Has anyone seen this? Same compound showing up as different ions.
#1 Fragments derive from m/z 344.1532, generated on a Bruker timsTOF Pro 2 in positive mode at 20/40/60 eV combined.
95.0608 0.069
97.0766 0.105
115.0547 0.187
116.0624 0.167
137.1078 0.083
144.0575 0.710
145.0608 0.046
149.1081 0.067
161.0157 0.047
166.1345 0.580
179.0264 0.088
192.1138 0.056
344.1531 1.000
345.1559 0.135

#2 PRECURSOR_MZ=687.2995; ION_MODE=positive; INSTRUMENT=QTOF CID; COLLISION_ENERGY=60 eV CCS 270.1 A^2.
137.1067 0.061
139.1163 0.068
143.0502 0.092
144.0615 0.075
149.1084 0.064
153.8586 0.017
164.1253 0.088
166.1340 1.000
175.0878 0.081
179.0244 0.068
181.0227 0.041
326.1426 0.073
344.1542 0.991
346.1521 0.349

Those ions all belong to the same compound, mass 343.1459 from 344.1532 as [M+H]+, 343.1461 from 687.2995 as [2M+H]+.
Q: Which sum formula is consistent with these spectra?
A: C19H22ClN3O
Q: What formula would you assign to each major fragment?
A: from the [M+H]+ precursor, 179.0264 C10H8ClO+; 166.1345 C9H16N3+; 116.0624 C9H8+; 115.0547 C9H7+; 97.0766 C5H9N2+
Q: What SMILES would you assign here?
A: Cc1cc(C2CCCN(C(=O)C3CC3c3cccc(Cl)c3)C2)n[nH]1
